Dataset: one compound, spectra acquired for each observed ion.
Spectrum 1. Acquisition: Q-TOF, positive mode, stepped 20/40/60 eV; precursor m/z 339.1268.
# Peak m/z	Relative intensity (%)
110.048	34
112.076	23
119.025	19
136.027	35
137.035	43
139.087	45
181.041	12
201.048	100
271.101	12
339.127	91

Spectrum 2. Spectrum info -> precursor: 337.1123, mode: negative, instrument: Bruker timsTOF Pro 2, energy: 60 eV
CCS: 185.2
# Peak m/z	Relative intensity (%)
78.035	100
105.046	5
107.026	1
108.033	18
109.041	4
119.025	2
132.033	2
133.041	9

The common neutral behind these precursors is 338.1195 from 339.1268 as [M+H]+; 338.1196 from 337.1123 as [M-H]-.
1. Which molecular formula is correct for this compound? C15H16F2N4O3
2. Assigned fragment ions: from the [M-H]- precursor, 133.041 C7H5N2O-; 109.041 C5H5N2O-; 108.033 C5H4N2O-; 105.046 C6H5N2-; 78.035 C5H4N-
3. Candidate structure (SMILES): Cc1noc(C2CC2)c1NC(=O)Nc1cccnc1OCC(F)F
